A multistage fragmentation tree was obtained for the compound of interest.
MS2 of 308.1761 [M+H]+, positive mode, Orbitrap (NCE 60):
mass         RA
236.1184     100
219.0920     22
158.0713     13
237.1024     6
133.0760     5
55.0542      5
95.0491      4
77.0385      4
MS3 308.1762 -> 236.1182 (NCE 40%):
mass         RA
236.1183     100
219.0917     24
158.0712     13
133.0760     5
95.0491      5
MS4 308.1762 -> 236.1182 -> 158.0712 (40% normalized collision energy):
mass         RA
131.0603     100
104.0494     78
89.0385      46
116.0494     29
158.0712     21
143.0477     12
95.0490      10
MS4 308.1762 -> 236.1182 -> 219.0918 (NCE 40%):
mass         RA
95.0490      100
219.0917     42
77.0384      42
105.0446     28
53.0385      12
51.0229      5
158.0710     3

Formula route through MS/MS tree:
C19H22N3O+ -(C4H8O)-> C15H14N3+ -(C6H6)-> C9H8N3+
C19H22N3O+ -(C4H8O)-> C15H14N3+ -(H3N)-> C15H11N2+
{"formula": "C19H21N3O", "smiles": "Cc1ccc2nc(NC(C)(C)CO)nc(-c3ccccc3)c2c1"}
